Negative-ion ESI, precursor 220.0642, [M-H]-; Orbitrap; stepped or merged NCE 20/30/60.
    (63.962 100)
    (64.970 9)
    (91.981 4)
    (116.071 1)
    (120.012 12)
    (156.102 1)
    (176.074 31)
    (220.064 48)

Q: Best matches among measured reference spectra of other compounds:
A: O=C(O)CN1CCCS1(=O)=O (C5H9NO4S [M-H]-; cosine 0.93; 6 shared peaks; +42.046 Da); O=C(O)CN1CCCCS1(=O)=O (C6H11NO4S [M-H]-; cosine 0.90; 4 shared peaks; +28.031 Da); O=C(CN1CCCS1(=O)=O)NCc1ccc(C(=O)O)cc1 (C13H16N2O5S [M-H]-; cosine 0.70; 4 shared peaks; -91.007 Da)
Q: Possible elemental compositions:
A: C9H8FN5O (+0.9 ppm), C8H15NO4S (-3.2 ppm), C6H9F2N5O2 (-4.3 ppm); 5 CHNOPSFCl formulas within 5 ppm
Q: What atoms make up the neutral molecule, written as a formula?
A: C8H15NO4S
Q: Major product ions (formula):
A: 176.074 C7H14NO2S-; 120.012 C3H6NO2S-; 91.981 CH2NO2S-; 64.970 HO2S-; 63.962 O2S-
Q: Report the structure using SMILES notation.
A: CC(C)C(C(=O)O)N1CCCS1(=O)=O
